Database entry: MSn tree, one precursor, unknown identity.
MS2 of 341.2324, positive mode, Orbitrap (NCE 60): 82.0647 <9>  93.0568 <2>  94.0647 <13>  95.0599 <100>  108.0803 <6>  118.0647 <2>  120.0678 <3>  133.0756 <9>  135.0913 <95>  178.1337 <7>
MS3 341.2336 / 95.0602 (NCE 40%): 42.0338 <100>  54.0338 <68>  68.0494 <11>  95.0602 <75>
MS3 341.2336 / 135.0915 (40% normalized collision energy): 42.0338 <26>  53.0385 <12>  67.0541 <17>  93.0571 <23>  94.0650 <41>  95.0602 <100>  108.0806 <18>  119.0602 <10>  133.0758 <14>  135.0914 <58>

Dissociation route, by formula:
C20H29N4O+, minus C15H22N2O gives C5H7N2+
C20H29N4O+, minus C12H18N2O gives C8H11N2+
{"adduct": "[M+H]+", "formula": "C20H28N4O", "smiles": "CC(C)c1ccccc1NC(=O)CN1CCC(Cc2cnn(C)c2)C1"}
